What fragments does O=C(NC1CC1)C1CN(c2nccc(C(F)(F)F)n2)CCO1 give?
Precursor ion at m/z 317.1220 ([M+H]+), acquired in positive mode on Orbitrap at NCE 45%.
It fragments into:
strong (>30%): 232.0692 [C9H9F3N3O+] 204.0742 [C8H9F3N3+] 230.0900 176.0428 [C6H5F3N3+]
medium (5-30%): 58.0649 [C3H8N+] 214.0586 [C9H7F3N3+] 317.1221 [C13H16F3N4O2+] 95.0123 [C5H3O2+] 190.0592 [C7H7F3N3+]
